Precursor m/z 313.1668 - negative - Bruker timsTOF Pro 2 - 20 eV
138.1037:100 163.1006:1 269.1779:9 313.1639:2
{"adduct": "[M-H]-", "candidate_formulas": "C17H22N4O2 (-0.6 ppm), C14H26ClF3N2 (+1.3 ppm), C10H27FN6S2 (+5.8 ppm), C17H27FO2S (+7.9 ppm); 28 CHNOPSFCl formulas within 10 ppm", "formula": "C17H22N4O2", "name": "2-{[4-methyl-5-(propan-2-yl)-4H-1,2,4-triazol-3-yl]methyl}-1,2,3,4-tetrahydroisoquinoline-4-carboxylic acid", "smiles": "CC(C)c1nnc(CN2Cc3ccccc3C(C(=O)O)C2)n1C"}
